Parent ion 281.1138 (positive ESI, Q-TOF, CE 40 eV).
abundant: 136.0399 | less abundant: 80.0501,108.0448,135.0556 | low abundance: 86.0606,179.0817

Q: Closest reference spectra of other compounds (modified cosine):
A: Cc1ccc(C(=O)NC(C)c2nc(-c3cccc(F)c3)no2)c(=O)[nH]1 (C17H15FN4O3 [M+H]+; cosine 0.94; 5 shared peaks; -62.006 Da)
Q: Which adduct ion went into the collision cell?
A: [M+H]+
Q: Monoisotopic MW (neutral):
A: 280.1059
Q: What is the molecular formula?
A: C13H16N2O5
Q: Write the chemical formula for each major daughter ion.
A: 136.0399 C7H6NO2+; 108.0448 C6H6NO+; 80.0501 C5H6N+
Q: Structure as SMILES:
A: Cc1ccc(C(=O)N2CCOCC2CC(=O)O)c(=O)[nH]1
